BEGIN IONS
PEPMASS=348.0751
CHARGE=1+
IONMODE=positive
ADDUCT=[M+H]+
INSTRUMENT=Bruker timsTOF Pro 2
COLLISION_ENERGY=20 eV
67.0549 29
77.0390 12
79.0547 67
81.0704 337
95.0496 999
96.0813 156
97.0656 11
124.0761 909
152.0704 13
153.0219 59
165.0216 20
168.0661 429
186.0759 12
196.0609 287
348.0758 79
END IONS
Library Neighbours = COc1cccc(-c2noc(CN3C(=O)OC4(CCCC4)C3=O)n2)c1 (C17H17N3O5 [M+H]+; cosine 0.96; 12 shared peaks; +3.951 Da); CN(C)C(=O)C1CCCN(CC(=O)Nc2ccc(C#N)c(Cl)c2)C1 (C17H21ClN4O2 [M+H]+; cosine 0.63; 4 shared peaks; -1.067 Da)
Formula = C16H14ClN3O4
Fragments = 168.0661 C8H10NO3+, 124.0761 C7H10NO+, 95.0496 C6H7O+
Smiles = O=C1OC2(CCCC2)C(=O)N1Cc1nc(-c2ccc(Cl)cc2)no1
